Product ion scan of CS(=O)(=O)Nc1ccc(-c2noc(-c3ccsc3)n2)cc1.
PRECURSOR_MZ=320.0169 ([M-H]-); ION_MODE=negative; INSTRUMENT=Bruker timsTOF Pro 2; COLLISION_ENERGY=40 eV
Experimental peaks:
- STRONG (30-100%): 209.027; 130.041; 131.048
- MEDIUM (5-30%): 78.987; 158.036; 194.003
- WEAK (0-5%): 241.031; 214.020; 240.025
